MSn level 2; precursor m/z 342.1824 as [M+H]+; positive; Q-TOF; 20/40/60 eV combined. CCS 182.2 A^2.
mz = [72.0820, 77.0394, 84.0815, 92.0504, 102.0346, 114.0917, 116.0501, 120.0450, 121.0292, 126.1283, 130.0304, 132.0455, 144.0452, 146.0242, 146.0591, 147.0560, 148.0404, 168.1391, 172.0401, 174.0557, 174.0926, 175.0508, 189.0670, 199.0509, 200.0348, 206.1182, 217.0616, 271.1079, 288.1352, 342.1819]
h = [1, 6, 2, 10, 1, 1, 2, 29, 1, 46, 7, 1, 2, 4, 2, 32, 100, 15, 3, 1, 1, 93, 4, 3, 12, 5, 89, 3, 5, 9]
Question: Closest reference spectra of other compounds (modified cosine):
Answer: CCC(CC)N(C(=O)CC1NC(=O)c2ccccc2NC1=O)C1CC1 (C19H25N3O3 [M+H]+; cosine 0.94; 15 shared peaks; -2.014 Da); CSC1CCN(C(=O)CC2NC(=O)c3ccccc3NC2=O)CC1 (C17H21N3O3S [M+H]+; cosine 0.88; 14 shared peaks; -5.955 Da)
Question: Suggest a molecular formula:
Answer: C19H23N3O3
Question: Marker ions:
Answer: 77.0394 = phenyl
Question: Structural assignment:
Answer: O=C1NC(CC(=O)N(C2CCC2)C2CCC2)C(=O)Nc2ccccc21
